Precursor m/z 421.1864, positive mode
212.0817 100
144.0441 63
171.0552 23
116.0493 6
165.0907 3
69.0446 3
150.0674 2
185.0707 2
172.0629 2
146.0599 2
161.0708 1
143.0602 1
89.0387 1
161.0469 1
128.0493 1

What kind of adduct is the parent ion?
[M+H]+
Chemical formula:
C23H24N4O4
What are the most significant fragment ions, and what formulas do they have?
212.0817 C12H10N3O+, 171.0552 C10H7N2O+, 144.0441 C9H6NO+, 116.0493 C8H6N+
Can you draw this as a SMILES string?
COc1ccc(CCNC(=O)Cn2c(-c3nnc(C)o3)cc3ccccc32)cc1OC
MS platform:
Orbitrap ID-X
Collision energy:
NCE 60%
